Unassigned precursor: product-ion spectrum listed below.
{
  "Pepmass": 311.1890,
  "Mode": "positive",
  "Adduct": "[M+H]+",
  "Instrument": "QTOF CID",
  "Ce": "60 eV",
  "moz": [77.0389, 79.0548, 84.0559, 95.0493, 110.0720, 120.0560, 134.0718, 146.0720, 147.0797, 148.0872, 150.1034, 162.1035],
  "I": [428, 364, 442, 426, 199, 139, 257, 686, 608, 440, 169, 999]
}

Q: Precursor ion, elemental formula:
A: C15H24FN4O2+
Q: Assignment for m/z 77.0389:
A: C6H5+
Q: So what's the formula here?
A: C15H23FN4O2
Q: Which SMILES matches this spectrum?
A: Cn1cnnc1C1CC(O)C(CNC(=O)C2(F)CCCC2)C1
